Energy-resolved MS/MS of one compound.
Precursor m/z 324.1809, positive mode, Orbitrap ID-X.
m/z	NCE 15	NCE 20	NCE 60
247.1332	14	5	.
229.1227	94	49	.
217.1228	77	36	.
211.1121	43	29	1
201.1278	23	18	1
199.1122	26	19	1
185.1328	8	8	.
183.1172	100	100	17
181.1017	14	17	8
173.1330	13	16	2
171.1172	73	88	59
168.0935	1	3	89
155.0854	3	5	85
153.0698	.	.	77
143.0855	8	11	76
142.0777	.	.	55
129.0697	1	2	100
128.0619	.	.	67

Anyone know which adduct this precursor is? [M+NH4]+
MolecularFormula: C17H22O5
Class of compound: Lipids and lipid-like molecules > Prenol lipids > Terpene lactones
Annotated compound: Perymeniolide
What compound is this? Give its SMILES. C=C1C(=O)OC2C=C(COC(C)=O)CCC=C(CO)CCC12
